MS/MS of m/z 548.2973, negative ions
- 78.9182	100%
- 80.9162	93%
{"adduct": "[M+Cl]-", "formula": "C29H41F2N5O", "instrument": "Orbitrap ID-X", "collision_energy": "30% (normalized)"}
